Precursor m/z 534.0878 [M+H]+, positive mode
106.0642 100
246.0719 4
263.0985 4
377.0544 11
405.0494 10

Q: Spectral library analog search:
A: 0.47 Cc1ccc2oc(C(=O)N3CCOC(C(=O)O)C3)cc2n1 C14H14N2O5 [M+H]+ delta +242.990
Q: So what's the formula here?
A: C23H15F8N3OS
Q: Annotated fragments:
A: 405.0494 C17H11F6N2OS+, 377.0544 C16H11F6N2S+, 263.0985 C14H13F2N2O+
Q: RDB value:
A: 14
Q: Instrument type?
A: Orbitrap ID-X
Q: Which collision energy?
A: 20% (normalized)
